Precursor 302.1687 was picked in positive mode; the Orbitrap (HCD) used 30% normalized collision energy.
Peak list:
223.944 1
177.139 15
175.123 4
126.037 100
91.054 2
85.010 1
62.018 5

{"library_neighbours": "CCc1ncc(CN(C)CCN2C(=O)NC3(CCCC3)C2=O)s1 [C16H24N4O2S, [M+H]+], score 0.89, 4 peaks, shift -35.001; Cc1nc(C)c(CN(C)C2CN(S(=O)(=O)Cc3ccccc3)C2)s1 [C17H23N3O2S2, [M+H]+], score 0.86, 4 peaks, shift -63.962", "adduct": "[M+H]+", "formula": "C17H23N3S", "fragments": "177.139 C11H17N2+, 175.123 C11H15N2+, 126.037 C6H8NS+", "diagnostic_ions": "91.054 = benzyl/tropylium", "groups": "tertiary amine; benzene ring; piperazine; thiazole", "smiles": "Cc1nc(C)c(CN2CCN(Cc3ccccc3)CC2)s1"}
